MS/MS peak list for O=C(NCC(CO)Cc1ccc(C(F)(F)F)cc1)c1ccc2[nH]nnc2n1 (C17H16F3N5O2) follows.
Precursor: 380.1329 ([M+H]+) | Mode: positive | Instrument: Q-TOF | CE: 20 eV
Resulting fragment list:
136.052   281
179.067   727 C11H9F2+
199.074   491 C11H10F3+
216.100   448 C11H13F3N+
234.110   397 C11H15F3NO+
314.110   823
324.132   472
342.115   256 C17H14F2N5O+
352.128   666
360.127   560 C17H16F2N5O2+
362.123   769 C17H15F3N5O+
380.133   999 C17H17F3N5O2+
